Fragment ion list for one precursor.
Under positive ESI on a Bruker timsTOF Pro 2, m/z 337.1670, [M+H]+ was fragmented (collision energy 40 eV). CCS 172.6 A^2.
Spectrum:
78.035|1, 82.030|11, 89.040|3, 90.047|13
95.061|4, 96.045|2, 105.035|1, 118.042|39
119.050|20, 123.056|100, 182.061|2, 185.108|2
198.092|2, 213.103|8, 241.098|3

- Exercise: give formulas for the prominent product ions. 213.103 C13H13N2O+; 123.056 C6H7N2O+; 119.050 C8H7O+; 95.061 C5H7N2+; 90.047 C7H6+
- Which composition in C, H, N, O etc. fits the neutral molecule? C19H20N4O2
- Substructures: amide; benzene ring; pyridine; pyrazole
- Please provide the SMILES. Cc1cc(C)n(Cc2ccc(C(=O)Nc3ccc(=O)n(C)c3)cc2)n1
